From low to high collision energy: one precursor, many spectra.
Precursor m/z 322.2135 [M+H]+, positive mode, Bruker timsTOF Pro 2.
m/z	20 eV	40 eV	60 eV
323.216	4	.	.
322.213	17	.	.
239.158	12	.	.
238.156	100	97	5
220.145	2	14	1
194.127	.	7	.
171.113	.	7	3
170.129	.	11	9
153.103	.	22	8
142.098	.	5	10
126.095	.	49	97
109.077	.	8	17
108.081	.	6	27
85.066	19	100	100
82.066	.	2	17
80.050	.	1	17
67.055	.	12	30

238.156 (C12H20N3O2+) dominates at low energy and 85.066 (C5H9O+) at high energy.
{"fragments": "238.156 C12H20N3O2+, 220.145 C12H18N3O+, 170.129 C8H16N3O+, 153.103 C8H13N2O+, 109.077 C6H9N2+, 108.081 C7H10N+, 85.066 C5H9O+, 82.066 C5H8N+", "formula": "C17H27N3O3", "smiles": "C1CCC(OCCN2CCC(c3noc(C4CC4)n3)CC2)OC1"}
